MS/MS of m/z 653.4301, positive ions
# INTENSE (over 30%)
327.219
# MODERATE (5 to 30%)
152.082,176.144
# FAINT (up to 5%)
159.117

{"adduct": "[2M+H]+", "neutral_mass": "326.2107", "formula": "C19H26N4O", "fragments": "327.219 C19H27N4O+, 176.144 C12H18N+, 159.117 C12H15+, 152.082 C7H10N3O+", "smiles": "Cc1ccc(C)c(C2CCCN2C(=O)Nc2c(C)nn(C)c2C)c1", "instrument": "Bruker timsTOF Pro 2", "collision_energy": "40 eV", "ccs": "264.2"}
